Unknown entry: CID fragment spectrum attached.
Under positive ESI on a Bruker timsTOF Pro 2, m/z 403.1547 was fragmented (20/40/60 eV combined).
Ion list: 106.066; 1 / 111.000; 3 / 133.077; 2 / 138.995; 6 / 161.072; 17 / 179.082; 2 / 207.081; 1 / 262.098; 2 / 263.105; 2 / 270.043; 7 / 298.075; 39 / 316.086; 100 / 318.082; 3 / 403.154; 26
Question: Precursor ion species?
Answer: [M+H]+
Question: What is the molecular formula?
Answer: C20H23ClN4O3
Question: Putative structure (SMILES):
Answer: O=C(NCC1CCn2ncc(C(=O)N3CCOCC3)c2C1)c1cccc(Cl)c1
